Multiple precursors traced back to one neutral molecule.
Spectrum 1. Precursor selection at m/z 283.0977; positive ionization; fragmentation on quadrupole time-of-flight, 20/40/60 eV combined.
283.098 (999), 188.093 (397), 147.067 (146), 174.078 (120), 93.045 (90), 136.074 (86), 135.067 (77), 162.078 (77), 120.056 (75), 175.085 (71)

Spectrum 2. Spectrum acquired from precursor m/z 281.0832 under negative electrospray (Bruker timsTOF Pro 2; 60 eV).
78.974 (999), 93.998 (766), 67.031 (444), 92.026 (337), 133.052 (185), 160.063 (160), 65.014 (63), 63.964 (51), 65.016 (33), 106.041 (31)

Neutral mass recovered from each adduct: 282.0904 from 283.0977 as [M+H]+, 282.0905 from 281.0832 as [M-H]-.
- What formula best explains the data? C10H14N6O2S
- Which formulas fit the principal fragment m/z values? from the [M+H]+ precursor, 188.093 C9H10N5+, 174.078 C8H8N5+, 147.067 C7H7N4+, 135.067 C6H7N4+, 93.045 C5H5N2+
- Elucidated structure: CS(=O)(=O)NCCNc1cncc(-n2cccn2)n1
